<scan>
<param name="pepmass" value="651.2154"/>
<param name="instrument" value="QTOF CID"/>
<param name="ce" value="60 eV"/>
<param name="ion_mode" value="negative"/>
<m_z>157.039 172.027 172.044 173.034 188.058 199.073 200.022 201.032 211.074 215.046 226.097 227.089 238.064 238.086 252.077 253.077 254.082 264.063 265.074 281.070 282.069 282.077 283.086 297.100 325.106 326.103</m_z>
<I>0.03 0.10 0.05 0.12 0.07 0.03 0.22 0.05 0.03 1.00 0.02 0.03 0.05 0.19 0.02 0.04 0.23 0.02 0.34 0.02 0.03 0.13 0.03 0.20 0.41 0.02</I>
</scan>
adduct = [2M-H]-
formula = C15H14N6O3
smiles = COC(=O)c1cn(-c2cccc(NC(=O)c3ccnn3C)c2)nn1
name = methyl 1-[3-(1-methyl-1H-pyrazole-5-amido)phenyl]-1H-1,2,3-triazole-4-carboxylate
